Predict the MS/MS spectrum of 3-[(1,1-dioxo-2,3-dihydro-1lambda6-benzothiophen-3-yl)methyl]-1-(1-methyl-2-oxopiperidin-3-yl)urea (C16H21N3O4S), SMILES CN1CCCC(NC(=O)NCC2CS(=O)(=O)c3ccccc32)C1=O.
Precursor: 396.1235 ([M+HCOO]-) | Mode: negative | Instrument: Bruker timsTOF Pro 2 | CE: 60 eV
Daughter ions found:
strong (>30%): 103.0536 [C8H7-] 115.0546 [C9H7-] 179.0159 [C9H7O2S-]
medium (5-30%): 63.9619 [O2S-] 82.0442 119.0525 132.0837 133.0110 [C8H5S-]
weak (<5%): 119.0491
CCS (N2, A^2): 202.7
